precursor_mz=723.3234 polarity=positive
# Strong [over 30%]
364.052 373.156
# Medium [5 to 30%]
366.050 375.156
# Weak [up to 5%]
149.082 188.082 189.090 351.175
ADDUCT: [2M+Na]+
FORMULA: C18H26N2O3S
SMILES: CCS(=O)(=O)N1Cc2ccccc2CC1C(=O)N1CCCC(C)C1
NAME: 2-(ethanesulfonyl)-3-(3-methylpiperidine-1-carbonyl)-1,2,3,4-tetrahydroisoquinoline
INSTRUMENT: Bruker timsTOF Pro 2
COLLISION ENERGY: stepped 20/40/60 eV
CCS: 261.5
